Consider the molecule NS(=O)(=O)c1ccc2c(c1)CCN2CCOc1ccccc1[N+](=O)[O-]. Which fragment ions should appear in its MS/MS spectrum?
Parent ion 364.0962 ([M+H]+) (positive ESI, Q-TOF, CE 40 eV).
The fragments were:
picco 117.058: 6; picco 130.066: 27; picco 131.074: 29; picco 132.082: 38; picco 144.082: 37; picco 145.089: 100; picco 160.076: 9; picco 225.070: 60; picco 299.103: 22
CCS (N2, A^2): 185.3
